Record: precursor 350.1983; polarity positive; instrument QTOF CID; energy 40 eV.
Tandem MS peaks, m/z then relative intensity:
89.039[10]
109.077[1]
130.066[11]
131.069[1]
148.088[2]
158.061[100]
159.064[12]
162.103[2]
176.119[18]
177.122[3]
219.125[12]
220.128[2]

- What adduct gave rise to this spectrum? [M+H]+
- Molecule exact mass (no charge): 349.1903
- Proposed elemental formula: C20H23N5O
- Enter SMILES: Cn1c(C(=O)N2CCC(c3n[nH]c(C4CC4)n3)CC2)cc2ccccc21
